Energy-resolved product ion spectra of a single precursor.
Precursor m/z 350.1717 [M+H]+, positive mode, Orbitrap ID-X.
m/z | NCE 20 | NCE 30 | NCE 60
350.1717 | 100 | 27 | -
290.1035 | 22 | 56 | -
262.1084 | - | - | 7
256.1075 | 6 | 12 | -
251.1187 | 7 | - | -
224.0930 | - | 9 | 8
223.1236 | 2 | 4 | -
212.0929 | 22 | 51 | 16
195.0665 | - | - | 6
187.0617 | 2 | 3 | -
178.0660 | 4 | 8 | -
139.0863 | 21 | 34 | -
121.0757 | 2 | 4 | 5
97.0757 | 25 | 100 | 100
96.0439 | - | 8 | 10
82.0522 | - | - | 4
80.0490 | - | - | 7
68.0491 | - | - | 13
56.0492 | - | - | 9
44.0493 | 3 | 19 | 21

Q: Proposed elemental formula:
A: C18H19N7O
Q: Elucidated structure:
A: c1nc(N2CC3(CC(=O)NCCN3)C2)c2cnn(-c3ccccc3)c2n1
